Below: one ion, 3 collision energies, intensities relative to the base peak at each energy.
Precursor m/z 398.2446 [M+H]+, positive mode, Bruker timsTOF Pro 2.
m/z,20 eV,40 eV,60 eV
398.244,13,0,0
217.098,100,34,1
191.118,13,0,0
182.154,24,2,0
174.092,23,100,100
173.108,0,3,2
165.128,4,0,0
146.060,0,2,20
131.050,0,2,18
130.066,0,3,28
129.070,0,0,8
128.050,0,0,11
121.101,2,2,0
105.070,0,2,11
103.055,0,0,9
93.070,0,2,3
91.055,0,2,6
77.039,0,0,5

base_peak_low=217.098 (C12H13N2O2+); base_peak_high=174.092 (C11H12NO+)
{"fragments": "217.098 C12H13N2O2+; 191.118 C11H15N2O+; 182.154 C11H20NO+; 174.092 C11H12NO+; 146.060 C9H8NO+; 131.050 C9H7O+; 130.066 C9H8N+; 128.050 C9H6N+", "formula": "C23H31N3O3", "smiles": "O=C1c2ccccc2CCN1CCNC(=O)N1CC2(CCC2)C1C1CCOCC1"}
